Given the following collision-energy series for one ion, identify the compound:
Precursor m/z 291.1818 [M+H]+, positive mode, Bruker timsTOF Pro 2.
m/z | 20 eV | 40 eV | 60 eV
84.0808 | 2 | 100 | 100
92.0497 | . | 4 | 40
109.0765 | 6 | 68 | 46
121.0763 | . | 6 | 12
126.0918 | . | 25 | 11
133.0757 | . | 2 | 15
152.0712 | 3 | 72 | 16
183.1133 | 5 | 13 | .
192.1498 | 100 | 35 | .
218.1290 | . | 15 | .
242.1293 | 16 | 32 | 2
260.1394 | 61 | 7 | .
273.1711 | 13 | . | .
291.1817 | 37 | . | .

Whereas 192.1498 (C11H18N3+) is the most intense fragment under gentle conditions, 84.0808 (C5H10N+) prevails under harsh ones.
1. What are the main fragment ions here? 273.1711 C15H21N4O+, 260.1394 C14H18N3O2+, 242.1293 C14H16N3O+, 218.1290 C12H16N3O+, 192.1498 C11H18N3+, 183.1133 C9H15N2O2+, 152.0712 C8H10NO2+, 133.0757 C8H9N2+
2. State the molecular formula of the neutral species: C15H22N4O2
3. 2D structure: CNC(=O)CC(=O)N1CCCC1CNc1cccc(C)n1
